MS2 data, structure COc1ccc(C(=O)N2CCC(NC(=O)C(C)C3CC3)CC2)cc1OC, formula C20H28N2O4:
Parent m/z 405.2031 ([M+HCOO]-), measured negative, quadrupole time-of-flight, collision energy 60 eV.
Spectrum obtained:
(112.0751,100), (329.1452,54), (218.0687,19), (122.0359,7), (102.0116,2)
